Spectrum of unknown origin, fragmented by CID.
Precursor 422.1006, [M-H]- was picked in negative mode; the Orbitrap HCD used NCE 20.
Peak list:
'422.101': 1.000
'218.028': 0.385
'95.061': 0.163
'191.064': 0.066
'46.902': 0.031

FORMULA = C19H22FN3O3S2
GROUPS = sulfonamide; benzene ring; thiophene; pyrazole; aryl fluoride
SMILES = CCOc1ccc(S(=O)(=O)NCC(c2ccsc2)n2nc(C)cc2C)cc1F
